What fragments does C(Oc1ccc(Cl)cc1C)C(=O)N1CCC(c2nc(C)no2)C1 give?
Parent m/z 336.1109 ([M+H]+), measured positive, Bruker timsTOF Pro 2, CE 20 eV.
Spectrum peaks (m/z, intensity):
336.111 : 100% <C16H19ClN3O3+>
154.098 : 35% <C7H12N3O+>
195.101 : 34%
155.027 : 16% <C8H8ClO+>
166.098 : 13% <C8H12N3O+>
318.101 : 5% <C16H17ClN3O2+>
194.092 : 5% <C9H12N3O2+>
183.022 : 4% <C9H8ClO2+>
152.082 : 3% <C7H10N3O+>
125.072 : 3% <C6H9N2O+>
137.048 : 3%
110.061 : 2% <C6H8NO+>
